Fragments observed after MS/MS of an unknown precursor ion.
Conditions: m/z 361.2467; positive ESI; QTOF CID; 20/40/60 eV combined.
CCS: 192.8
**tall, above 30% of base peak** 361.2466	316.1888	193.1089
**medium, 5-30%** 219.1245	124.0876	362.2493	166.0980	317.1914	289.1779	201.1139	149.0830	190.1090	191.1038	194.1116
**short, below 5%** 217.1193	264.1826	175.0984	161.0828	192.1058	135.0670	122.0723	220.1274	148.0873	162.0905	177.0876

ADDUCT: [M+H]+
NEUTRAL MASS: 360.2386
FRAGMENTS: 316.1888 C15H22N7O+, 219.1245 C11H15N4O+, 201.1139 C11H13N4+, 193.1089 C9H13N4O+, 190.1090 C9H12N5+, 166.0980 C8H12N3O+, 149.0830 C7H9N4+, 124.0876 C6H10N3+
NEUTRAL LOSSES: C2H7N (dimethylamine or ethylamine) to 316.1888
FORMULA: C17H28N8O
RDBE: 8
SMILES: CN(C)CC1CC(O)CN1c1cc(NCCNc2ccn(C)n2)ncn1
